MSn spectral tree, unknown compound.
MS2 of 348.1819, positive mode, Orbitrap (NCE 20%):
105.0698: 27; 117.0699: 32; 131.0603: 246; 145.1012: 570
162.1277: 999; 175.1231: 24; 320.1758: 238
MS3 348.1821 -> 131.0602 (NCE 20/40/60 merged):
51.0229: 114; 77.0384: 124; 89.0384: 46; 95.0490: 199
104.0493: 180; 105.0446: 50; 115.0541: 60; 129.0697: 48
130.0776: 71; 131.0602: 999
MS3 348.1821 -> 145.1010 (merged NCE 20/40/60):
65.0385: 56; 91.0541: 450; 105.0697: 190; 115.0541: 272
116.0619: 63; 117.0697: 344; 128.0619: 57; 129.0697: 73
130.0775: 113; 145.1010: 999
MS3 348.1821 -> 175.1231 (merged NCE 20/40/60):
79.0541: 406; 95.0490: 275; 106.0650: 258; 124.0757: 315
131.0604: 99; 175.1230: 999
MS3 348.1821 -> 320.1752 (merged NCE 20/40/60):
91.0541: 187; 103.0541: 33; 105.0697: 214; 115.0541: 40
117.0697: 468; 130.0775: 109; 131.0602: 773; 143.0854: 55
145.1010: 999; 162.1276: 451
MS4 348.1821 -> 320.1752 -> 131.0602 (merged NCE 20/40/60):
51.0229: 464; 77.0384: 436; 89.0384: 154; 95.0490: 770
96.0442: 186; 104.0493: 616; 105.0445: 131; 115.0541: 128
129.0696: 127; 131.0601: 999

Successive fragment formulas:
C20H22N5O+ -(C9H9N5O)-> C11H13+
C20H22N5O+ -(N2)-> C20H22N3O+
{"adduct": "[M+H]+", "formula": "C20H21N5O", "smiles": "CCC1c2ccccc2CCN1C(=O)Cc1ccc(-n2cnnn2)cc1"}
